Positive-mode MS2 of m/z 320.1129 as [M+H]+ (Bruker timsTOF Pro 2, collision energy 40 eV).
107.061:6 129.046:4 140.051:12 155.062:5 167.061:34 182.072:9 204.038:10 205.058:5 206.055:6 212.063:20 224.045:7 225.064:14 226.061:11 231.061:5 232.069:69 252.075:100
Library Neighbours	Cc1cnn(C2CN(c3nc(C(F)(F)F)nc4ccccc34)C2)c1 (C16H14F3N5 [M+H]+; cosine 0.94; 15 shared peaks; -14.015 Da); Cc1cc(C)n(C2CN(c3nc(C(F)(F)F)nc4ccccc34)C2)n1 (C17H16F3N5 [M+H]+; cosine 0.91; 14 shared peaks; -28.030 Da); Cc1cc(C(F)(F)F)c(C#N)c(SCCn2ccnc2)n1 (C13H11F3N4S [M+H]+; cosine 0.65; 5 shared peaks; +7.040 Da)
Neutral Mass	319.1045
Formula	C15H12F3N5
Smiles	FC(F)(F)c1nc(N2CC(n3cccn3)C2)c2ccccc2n1
